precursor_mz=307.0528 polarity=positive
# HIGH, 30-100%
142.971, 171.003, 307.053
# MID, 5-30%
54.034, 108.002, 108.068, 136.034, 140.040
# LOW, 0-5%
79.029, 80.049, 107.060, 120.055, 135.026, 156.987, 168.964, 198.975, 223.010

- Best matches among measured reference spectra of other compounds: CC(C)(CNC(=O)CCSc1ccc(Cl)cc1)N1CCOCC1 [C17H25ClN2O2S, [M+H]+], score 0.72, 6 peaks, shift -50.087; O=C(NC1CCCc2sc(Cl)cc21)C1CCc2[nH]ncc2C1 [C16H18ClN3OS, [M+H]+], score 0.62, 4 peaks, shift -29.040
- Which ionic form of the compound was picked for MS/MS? [M+H]+
- Proposed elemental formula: C12H11ClN6S
- What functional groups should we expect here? thioether; benzene ring; aryl chloride
- Tentative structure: Clc1ccc(SCCNc2ccc3nnnn3n2)cc1
- Which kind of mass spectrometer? Orbitrap ID-X
- CE: merged NCE 20/30/60
